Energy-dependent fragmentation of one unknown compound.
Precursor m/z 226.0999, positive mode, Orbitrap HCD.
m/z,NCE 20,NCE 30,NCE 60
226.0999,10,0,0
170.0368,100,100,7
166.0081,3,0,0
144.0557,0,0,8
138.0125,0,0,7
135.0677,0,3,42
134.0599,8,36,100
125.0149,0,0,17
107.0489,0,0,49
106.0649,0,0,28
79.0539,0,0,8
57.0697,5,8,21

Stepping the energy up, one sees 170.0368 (C8H9ClNO+) lose its lead to 134.0599 (C8H8NO+).
Q: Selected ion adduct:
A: [M+H-H2O]+
Q: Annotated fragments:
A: 170.0368 C8H9ClNO+, 135.0677 C8H9NO+, 134.0599 C8H8NO+, 125.0149 C7H6Cl+, 107.0489 C7H7O+, 106.0649 C7H8N+, 57.0697 C4H9+
Q: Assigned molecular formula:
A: C12H18ClNO2
Q: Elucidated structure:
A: CC(C)(C)NCC(O)c1ccc(O)cc1Cl
Q: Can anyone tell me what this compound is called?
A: Hoku-81
